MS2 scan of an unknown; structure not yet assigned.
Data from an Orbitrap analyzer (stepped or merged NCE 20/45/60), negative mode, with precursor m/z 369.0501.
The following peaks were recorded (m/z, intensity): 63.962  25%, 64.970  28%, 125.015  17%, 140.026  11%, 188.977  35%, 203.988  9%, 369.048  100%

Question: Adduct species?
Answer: [M-H]-
Question: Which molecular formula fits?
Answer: C16H19ClN2O2S2
Question: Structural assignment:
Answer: Cc1ccc(Cl)cc1S(=O)(=O)NC1CCN(Cc2ccsc2)C1
